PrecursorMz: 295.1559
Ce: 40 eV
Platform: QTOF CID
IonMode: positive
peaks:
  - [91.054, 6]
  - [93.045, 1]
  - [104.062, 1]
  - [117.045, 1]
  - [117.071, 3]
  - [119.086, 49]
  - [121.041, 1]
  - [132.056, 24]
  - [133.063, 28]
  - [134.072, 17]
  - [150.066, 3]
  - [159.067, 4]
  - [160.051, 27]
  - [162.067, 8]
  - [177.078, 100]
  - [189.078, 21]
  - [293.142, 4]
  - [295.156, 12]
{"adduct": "[M+H]+", "formula": "C17H18N4O", "smiles": "Cc1ccc(CNC(=O)c2cnc3c(c2)ncn3C)c(C)c1"}
